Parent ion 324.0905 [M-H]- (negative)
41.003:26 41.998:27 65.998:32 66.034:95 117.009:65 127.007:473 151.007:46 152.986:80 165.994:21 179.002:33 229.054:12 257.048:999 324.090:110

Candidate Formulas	C18H16ClN3O (-1.3 ppm), C10H19F4NO4S (+2.1 ppm), C13H13F2N5O3 (-2.7 ppm), C14H17FN3O3P (-4.2 ppm); 26 CHNOPSFCl formulas within 5 ppm
Formula	C18H16ClN3O
Fragments	257.048 C14H10ClN2O-; 127.007 C5H4ClN2-; 66.034 C4H4N-
Smiles	O=C(Nc1ccc(Cl)nc1)C(Cc1ccccc1)n1cccc1
Instrument	Orbitrap ID-X, MSn scans merged into one pseudo-MS2
Collision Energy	merged NCE 20/30/40/45/60
